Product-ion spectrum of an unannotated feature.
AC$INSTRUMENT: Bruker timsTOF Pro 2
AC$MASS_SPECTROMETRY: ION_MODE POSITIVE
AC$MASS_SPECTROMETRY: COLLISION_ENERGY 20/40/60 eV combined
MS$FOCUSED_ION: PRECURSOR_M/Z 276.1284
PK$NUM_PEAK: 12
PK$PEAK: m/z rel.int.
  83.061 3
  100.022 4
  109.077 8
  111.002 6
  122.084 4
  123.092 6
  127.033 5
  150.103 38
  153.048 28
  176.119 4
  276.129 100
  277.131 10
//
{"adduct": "[M+H]+", "formula": "C13H17N5S", "rdbe": "8", "smiles": "Cc1cc(N2CCN(c3nccs3)CC2)nc(C)n1"}
